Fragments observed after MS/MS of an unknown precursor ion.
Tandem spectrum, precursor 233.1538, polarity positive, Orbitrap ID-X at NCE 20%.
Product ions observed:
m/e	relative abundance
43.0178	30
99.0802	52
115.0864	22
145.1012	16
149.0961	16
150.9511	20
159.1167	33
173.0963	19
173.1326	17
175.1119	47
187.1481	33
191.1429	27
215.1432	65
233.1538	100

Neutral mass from [M+H-H2O]+: 233.1538 + 17.0033 = 250.1571 Da.
5 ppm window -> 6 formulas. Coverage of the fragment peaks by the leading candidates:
C15H22O3 +0.8 ppm, 89%
C12H23FO4 -3.8 ppm, 21%
C9H23N4O2P +4.9 ppm, 51%
m/z 187.1481 unexplained by C9H23N4O2P; explained by C15H22O3 as C14H19+.
Given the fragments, C15H22O3 is the most plausible formula (+0.8 ppm; RDBE 5).
How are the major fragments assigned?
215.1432 C15H19O+, loss of water (H2O)
191.1429 C13H19O+, loss of C2H2O
187.1481 C14H19+, loss of CH2O2
175.1119 C12H15O+, loss of C3H6O
159.1167 C12H15+, loss of C3H6O2
99.0802 C6H11O+, loss of C9H10O
43.0178 C2H3O+, loss of C13H18O
Conclusion: Aerugidiol, C15H22O3, C(C)(C)=C1CC2C(C)(O)CCC2(O)C(C)=CC1=O.
Natural-product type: Terpenoids > Sesquiterpenoids > Guaiane sesquiterpenoids
